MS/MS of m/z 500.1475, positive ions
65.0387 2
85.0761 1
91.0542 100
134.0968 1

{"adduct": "[M+H]+", "formula": "C22H24F3N3O5S", "precursor_ion": "C22H25F3N3O5S+", "groups": "amide, sulfonamide, carbamate, benzene ring, piperazine, trifluoromethyl", "smiles": "FC(F)(F)c1cccc(S(=O)(=O)N2CCN(C(=O)C(C)NC(=O)OCc3ccccc3)CC2)c1", "name": "benzyl N-(1-oxo-1-{4-[3-(trifluoromethyl)benzenesulfonyl]piperazin-1-yl}propan-2-yl)carbamate", "instrument": "Bruker timsTOF Pro 2", "collision_energy": "60 eV", "ccs": "213.8"}
